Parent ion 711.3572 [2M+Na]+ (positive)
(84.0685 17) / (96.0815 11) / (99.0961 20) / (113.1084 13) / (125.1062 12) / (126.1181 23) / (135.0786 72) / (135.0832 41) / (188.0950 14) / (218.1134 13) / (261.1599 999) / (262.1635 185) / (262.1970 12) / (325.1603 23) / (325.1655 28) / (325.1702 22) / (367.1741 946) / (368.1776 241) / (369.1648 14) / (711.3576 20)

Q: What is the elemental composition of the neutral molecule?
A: C18H24N4O3
Q: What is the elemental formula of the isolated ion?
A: C36H48N8NaO6+
Q: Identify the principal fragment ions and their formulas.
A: 135.0832 C9H11O+
Q: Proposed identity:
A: 1-{4-[(5-methyl-1,2,4-oxadiazol-3-yl)methyl]piperazin-1-yl}-2-(3-methylphenoxy)propan-1-one
Q: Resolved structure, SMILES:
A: Cc1cccc(OC(C)C(=O)N2CCN(Cc3noc(C)n3)CC2)c1
Q: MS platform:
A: Bruker timsTOF Pro 2
Q: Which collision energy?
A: stepped 20/40/60 eV
Q: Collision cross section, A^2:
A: 275.0
